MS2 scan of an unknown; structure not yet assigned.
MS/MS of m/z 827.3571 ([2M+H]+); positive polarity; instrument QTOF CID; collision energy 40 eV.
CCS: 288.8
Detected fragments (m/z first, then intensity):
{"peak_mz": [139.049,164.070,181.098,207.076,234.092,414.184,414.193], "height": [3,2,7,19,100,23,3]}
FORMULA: C25H23N3O3
NAME: 1-benzyl-2-[4-(furan-2-carbonyl)piperazine-1-carbonyl]-1H-indole
SMILES: N1(C(=O)c2ccco2)CCN(C(=O)c2cc3ccccc3n2Cc2ccccc2)CC1
